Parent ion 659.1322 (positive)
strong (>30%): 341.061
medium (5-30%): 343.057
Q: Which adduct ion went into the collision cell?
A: [2M+Na]+
Q: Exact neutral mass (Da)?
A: 318.0708
Q: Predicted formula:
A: C12H18N2O4S2
Q: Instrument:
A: Bruker timsTOF Pro 2
Q: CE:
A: 20 eV
Q: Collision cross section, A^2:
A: 243.0
